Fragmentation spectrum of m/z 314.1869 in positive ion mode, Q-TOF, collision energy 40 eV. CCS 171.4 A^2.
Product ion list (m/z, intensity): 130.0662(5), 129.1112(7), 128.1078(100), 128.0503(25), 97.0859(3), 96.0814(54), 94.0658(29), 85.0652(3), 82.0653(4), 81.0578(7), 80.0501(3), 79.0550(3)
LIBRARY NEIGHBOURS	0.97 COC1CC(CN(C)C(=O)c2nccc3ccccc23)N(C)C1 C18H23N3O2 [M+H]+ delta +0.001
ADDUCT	[M+H-H2O]+
FORMULA	C18H25N3O3
FRAGMENTS	128.1078 C7H14NO+; 96.0814 C6H10N+; 94.0658 C6H8N+
RDBE	8
SMILES	CN1CCC(NC(=O)NC2CCCCC2Oc2ccccc2)C1=O
